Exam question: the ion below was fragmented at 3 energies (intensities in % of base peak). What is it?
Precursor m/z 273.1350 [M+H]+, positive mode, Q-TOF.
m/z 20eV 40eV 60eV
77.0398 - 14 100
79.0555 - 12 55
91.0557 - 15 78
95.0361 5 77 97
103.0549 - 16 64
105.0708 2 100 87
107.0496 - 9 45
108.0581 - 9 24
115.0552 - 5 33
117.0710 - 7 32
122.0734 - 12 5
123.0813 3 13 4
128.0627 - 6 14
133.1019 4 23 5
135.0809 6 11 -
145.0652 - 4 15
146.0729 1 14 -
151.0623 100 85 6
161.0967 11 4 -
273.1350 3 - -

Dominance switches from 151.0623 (C6H7N4O+) to 77.0398 (C6H5+) across the collision energy range.
Annotate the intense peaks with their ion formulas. 161.0967 C11H13O+, 151.0623 C6H7N4O+, 145.0652 C10H9O+, 135.0809 C9H11O+, 133.1019 C10H13+, 128.0627 C10H8+, 123.0813 C8H11O+, 117.0710 C9H9+. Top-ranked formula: C14H16N4O2. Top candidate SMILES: Cc1cc(C)cc(OCC(O)Cn2cnc(C#N)n2)c1.
